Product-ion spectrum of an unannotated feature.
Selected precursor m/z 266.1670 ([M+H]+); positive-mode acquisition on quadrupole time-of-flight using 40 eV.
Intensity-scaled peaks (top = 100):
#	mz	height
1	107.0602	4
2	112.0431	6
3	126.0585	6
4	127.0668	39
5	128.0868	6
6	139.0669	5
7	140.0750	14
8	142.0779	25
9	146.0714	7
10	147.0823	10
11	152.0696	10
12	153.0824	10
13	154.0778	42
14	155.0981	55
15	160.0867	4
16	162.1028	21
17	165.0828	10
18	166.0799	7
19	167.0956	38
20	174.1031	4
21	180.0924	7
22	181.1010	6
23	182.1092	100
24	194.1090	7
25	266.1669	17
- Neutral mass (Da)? 265.1590
- Interpret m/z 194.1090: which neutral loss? C4H8O
- From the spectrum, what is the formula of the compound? C14H20FN3O
- Determine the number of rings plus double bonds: 6
- functional_groups: aniline nitrogen, pyrimidine, aryl fluoride
- SMILES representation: CCc1ncnc(N(CC2CCOC2)C2CC2)c1F
